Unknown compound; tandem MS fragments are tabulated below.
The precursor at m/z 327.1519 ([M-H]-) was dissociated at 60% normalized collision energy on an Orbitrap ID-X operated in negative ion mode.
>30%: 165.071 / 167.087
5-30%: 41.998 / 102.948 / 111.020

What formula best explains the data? C19H21FN2O2. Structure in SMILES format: O=C(NCCF)C(C)NC(=O)C(c1ccccc1)c1ccccc1.
